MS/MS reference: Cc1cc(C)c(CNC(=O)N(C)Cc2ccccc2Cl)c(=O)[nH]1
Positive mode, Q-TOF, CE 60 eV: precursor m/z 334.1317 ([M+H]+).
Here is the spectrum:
DOMINANT [> 30 %] at m/z 136.076 [C8H10NO+] 108.081 [C7H10N+] 125.016 [C7H6Cl+] 91.055 [C7H7+].
INTERMEDIATE [5–30 %] at m/z 93.058 [C6H7N+] 106.065 [C7H8N+].
Collision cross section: 175.0
